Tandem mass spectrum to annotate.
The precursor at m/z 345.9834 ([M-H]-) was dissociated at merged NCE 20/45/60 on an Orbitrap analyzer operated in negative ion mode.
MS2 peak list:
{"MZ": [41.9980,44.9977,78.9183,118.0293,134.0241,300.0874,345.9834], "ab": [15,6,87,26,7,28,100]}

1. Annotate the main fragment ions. 134.0241 C7H4NO2-, 118.0293 C7H4NO-, 78.9183 Br-, 44.9977 CHO2-, 41.9980 CNO-
2. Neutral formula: C14H10BrN3O3
3. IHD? 11
4. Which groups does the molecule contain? amide; benzene ring; pyridine; aryl bromide
5. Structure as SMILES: O=C(NN=Cc1ccc2c(c1)OCO2)c1cncc(Br)c1
